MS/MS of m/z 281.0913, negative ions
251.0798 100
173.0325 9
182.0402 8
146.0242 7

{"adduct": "[M-H]-", "formula": "C14H13F3N2O", "precursor_ion": "C14H12F3N2O-", "fragments": "251.0798 C13H10F3N2-; 173.0325 C7H4F3N2-", "neutral_losses": "CH2O (formaldehyde) to 251.0798", "smiles": "OCC(Nc1ccc(C(F)(F)F)cn1)c1ccccc1", "instrument": "Bruker timsTOF Pro 2", "collision_energy": "20/40/60 eV combined", "ccs": "173.0"}
